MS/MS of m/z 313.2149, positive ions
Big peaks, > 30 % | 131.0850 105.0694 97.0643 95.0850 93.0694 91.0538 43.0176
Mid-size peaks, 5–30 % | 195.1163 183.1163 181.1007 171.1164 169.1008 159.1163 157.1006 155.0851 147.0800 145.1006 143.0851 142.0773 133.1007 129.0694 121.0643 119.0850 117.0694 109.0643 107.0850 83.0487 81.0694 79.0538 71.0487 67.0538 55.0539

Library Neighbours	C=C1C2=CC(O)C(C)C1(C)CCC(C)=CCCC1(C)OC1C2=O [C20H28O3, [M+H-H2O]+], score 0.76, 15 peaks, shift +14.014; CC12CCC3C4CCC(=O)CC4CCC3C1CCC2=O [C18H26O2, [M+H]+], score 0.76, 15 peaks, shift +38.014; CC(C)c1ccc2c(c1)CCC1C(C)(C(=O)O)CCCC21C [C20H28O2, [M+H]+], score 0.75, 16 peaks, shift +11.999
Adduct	[M+H]+
Neutral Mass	312.2089
Candidate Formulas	C14H25FN6O (+0.8 ppm), C11H26F2N6O2 (-2.9 ppm), C21H28O2 (-4.2 ppm), C12H30FN4O2P (-4.5 ppm); 8 CHNOPSFCl formulas within 5 ppm
Formula	C21H28O2
Class	Lipids and lipid-like molecules > Steroids and steroid derivatives > Pregnane steroids
Groups	ketone, steroid-type tetracycle
Smiles	CC(=O)C1CCC2C3C=CC4=CC(=O)CCC4(C)C3CCC12C
Name	Pregna-4,6-diene-3,20-dione
Instrument	Orbitrap ID-X
Collision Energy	60% (normalized)
